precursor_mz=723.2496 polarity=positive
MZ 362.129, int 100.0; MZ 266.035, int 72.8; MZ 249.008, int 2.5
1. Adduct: [2M+H]+
2. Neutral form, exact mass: 361.1209
3. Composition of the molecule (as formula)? C16H19N5O3S
4. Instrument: Bruker timsTOF Pro 2
5. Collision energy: 40 eV
6. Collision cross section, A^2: 279.6
